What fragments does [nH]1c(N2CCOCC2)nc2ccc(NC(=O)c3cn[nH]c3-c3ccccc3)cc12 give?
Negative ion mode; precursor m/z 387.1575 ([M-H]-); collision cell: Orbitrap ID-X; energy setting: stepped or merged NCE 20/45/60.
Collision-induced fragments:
387.158 : 100 C21H19N6O2-, 369.147 : 6 C21H17N6O-, 357.146 : 7 C20H17N6O-, 343.131 : 3 C19H15N6O-, 243.088 : 14 C12H11N4O2-, 225.078 : 11 C12H9N4O-, 217.109 : 5 C11H13N4O-, 213.078 : 20 C11H9N4O-, 199.098 : 4 C11H11N4-, 199.062 : 10 C10H7N4O-, 198.054 : 2 C10H6N4O-, 187.098 : 5 C10H11N4-, 174.030 : 3, 173.083 : 2 C9H9N4-, 172.075 : 9 C9H8N4-, 172.039 : 5 C8H4N4O-, 146.059 : 3 C7H6N4-, 143.061 : 66 C9H7N2-, 115.055 : 3, 43.019 : 3 C2H3O-
